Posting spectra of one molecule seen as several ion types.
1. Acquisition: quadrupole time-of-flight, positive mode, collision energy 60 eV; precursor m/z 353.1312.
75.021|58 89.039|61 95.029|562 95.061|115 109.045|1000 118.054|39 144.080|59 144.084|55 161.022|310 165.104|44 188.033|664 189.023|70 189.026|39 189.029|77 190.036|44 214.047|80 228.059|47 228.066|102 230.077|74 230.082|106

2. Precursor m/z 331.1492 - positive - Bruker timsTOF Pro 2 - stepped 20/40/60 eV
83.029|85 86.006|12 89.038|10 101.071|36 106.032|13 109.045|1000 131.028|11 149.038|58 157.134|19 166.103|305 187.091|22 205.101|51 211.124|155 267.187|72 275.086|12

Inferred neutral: 330.1420 from 353.1312 as [M+Na]+, 330.1419 from 331.1492 as [M+H]+
{"formula": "C15H23FN2O3S", "fragments": "from the [M+Na]+ precursor, 109.045 C7H6F+, 95.029 C6H4F+, 89.039 C7H5+", "smiles": "N(C(=O)CN(CC)S(=O)(=O)Cc1cccc(F)c1)C(C)(C)C", "name": "N-tert-butyl-2-[N-ethyl(3-fluorophenyl)methanesulfonamido]acetamide"}
